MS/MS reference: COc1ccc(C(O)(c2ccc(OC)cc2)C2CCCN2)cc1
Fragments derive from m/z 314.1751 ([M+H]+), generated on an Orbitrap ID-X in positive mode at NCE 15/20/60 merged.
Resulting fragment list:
296.164 : 1.00, 160.076 : 0.56, 188.107 : 0.39, 157.088 : 0.16, 173.084 : 0.10, 227.107 : 0.07, 145.089 : 0.06, 145.052 : 0.05
